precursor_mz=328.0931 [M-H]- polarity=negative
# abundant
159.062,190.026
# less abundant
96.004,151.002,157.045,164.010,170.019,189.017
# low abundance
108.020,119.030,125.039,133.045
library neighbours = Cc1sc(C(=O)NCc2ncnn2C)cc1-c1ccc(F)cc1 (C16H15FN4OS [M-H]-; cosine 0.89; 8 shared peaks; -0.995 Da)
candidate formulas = C9H18ClF2N7S (+0.8 ppm), C11H15F4N3O4 (+1.5 ppm), C17H16FN3OS (+1.7 ppm), C9H17F6N3OS (+2.2 ppm); 60 CHNOPSFCl formulas within 10 ppm
formula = C17H16FN3OS
fragments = 190.026 C11H7FS-, 189.017 C11H6FS-, 108.020 C4H2N3O-
rdbe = 11
smiles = CCn1cc(NC(=O)c2cc(-c3ccc(F)cc3)c(C)s2)cn1
name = N-(1-ethyl-1H-pyrazol-4-yl)-4-(4-fluorophenyl)-5-methylthiophene-2-carboxamide
instrument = Bruker timsTOF Pro 2
collision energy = 60 eV
ccs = 187.4
